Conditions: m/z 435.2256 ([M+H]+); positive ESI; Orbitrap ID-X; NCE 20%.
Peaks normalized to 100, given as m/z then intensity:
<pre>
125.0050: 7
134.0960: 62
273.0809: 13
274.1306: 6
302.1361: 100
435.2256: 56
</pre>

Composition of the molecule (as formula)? C22H26N8O2. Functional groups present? amide, lactam, benzene ring, piperazine, pyrimidine. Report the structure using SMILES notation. Cc1ccc(N2CC(C(=O)N3CCN(c4ncnc5c4nnn5C)CC3)CC2=O)cc1C.
